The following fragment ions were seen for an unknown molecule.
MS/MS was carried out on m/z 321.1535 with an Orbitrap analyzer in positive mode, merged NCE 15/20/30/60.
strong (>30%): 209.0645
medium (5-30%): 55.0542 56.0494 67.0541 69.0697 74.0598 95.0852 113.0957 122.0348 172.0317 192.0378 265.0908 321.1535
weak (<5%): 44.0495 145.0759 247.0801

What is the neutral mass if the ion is [M+H]+? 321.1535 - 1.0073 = 320.1462 Da.
17 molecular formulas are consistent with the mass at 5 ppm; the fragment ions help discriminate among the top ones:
C13H19F3N4O2 +0.7 ppm, 99%
C11H16N10O2 +1.4 ppm, 97%
C11H24N6OS2 +2.9 ppm, 97%
C16H18F2N4O +4.2 ppm, 100%
Fragment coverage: C13H19F3N4O2 equals C16H18F2N4O. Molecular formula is C13H19F3N4O2 (+0.7 ppm, RDBE 5).
Going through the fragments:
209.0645 C6H8F3N4O+, loss of C7H12O
192.0378 C6H5F3N3O+, loss of C7H15NO
172.0317 C6H4F2N3O+, loss of C7H16FNO
95.0852 C7H11+, loss of C6H9F3N4O2
74.0598 C3H8NO+, loss of C10H12F3N3O
69.0697 C5H9+, loss of C8H11F3N4O2
67.0541 C5H7+, loss of C8H13F3N4O2
56.0494 C3H6N+, loss of C10H14F3N3O2
55.0542 C4H7+, loss of C9H13F3N4O2
Proposed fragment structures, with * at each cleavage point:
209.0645 *NC(=O)Nc1ccn(CC(F)(F)F)n1
192.0378 *C(=O)Nc1ccn(CC(F)(F)F)n1
55.0542 *CC(*)(C)C
Final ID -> n1(CC(F)(F)F)ccc(NC(=O)NC2CCOC(C)(C)C2)n1 | C13H19F3N4O2
Heads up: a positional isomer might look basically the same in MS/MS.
